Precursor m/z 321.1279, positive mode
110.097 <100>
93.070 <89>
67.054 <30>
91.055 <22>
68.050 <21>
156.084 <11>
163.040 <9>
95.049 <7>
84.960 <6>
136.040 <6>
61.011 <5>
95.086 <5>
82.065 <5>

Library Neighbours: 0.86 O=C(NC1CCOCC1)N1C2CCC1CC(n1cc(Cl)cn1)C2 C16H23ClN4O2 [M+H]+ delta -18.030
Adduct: [M+H]+
Formula: C16H20N2O3S
Smiles: CSC1CC2CCC(C1)N2C(=O)Nc1ccc2c(c1)OCO2
Instrument: Orbitrap ID-X
Collision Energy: NCE 60
